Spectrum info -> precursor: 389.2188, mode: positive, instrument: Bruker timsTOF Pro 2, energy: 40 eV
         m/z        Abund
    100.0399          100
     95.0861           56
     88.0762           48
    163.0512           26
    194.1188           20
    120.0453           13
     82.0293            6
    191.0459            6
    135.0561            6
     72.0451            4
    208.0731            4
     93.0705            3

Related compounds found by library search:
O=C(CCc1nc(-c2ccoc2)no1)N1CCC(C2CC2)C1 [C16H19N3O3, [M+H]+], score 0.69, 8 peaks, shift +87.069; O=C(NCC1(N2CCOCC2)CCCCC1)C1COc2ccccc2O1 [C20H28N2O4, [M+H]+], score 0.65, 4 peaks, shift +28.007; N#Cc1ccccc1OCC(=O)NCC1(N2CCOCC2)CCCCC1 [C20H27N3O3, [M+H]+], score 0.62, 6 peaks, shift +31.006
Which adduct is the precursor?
[M+H]+
Best-fit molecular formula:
C20H28N4O4
Fragment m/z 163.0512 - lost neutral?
C12H22N2O2
Candidate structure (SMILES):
O=C(CCc1nc(-c2ccco2)no1)NCC1(N2CCOCC2)CCCCC1
